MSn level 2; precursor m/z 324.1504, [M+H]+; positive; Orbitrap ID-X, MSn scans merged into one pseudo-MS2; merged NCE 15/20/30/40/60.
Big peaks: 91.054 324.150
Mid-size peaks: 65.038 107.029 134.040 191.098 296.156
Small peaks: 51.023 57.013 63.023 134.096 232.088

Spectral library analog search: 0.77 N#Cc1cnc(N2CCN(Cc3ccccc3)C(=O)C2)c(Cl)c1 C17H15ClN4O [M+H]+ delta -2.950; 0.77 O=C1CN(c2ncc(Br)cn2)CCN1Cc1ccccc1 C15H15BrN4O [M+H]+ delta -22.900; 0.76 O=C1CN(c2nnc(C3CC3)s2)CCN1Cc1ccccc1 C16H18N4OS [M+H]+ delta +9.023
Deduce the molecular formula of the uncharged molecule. C19H18FN3O
Label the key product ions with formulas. 296.156 C18H19FN3+; 191.098 C11H12FN2+; 134.040 C8H5FN+; 107.029 C7H4F+; 91.054 C7H7+
Any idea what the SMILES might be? C1CN(Cc2ccccc2)C(=O)CN1Cc1ccc(C#N)cc1F
